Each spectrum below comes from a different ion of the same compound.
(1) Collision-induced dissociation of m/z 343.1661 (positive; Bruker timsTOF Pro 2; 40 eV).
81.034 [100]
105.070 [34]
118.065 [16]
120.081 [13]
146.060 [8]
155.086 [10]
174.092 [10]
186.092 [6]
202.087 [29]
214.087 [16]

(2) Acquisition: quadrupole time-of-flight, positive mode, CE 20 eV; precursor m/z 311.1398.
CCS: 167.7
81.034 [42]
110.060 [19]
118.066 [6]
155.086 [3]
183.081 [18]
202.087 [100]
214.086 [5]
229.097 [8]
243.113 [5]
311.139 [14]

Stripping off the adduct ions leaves 342.1588 from 343.1661 as [M+H]+; 342.1587 from 311.1398 as [M+H-CH3OH]+.
{"formula": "C19H22N2O4", "fragments": "from the [M+H]+ precursor, 214.087 C13H12NO2+; 202.087 C12H12NO2+; 118.065 C8H8N+; 105.070 C8H9+; 81.034 C5H5O+", "smiles": "COCc1ccccc1CNC(=O)C1CC(=O)N(Cc2ccco2)C1"}
